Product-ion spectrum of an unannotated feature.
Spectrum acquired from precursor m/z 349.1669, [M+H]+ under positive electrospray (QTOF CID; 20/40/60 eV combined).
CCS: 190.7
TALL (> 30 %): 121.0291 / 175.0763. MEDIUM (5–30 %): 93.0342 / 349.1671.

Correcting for [M+H]+, the parent compound comes out at 349.1669 - 1.0073 = 348.1596 Da.
formula_candidates=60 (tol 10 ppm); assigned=C20H20N4O2; error=+2.9 ppm; rdbe=13
My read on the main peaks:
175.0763 C11H11O2+, loss of C9H10N4
121.0291 C7H5O2+, loss of C13H16N4
93.0342 C6H5O+, loss of C14H16N4O
Substructures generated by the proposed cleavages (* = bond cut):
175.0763 *C(=O)c1ccc(OCC2CC2)cc1
121.0291 *Oc1ccc(C(*)=O)cc1
93.0342 *Oc1ccc(*)cc1
Our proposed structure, C1CC1COc1ccc(C(=O)Nc2ccccc2-c2nncn2C)cc1, matches the formula C20H20N4O2.
